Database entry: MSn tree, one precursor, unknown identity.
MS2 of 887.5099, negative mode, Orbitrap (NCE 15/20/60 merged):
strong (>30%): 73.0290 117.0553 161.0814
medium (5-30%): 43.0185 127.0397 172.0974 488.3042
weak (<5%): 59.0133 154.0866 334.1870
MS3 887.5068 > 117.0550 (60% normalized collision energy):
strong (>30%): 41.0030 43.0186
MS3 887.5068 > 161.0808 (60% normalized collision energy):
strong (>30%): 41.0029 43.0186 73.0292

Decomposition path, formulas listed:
C44H75N2O16- -(C39H66N2O13)-> C5H9O3-
C44H75N2O16- -(C37H62N2O12)-> C7H13O4-
adduct	[M+HCOO]-
formula	C43H74N2O14
name	Spiramycin
smiles	COC1C(O)CC(=O)OC(C)CC=CC=CC(OC2CCC(N(C)C)C(C)O2)C(C)CC(CC=O)C1OC1OC(C)C(OC2CC(C)(O)C(O)C(C)O2)C(N(C)C)C1O
reported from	Streptomyces ambofaciens, Streptomyces albofaciens
